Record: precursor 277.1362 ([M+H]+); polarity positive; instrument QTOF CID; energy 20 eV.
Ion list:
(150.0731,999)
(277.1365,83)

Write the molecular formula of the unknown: C12H18F2N2O3
Structure, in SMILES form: O=C(NC1C2COCC21)C1COCCN1CC(F)F
